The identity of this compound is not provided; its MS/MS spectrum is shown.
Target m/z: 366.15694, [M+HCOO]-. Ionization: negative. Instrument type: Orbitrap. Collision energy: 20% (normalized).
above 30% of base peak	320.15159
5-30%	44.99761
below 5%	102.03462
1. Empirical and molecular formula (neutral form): C18H19N5O
2. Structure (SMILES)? N#Cc1ccc(C(=O)NCC2CCN(c3ncccn3)CC2)cc1
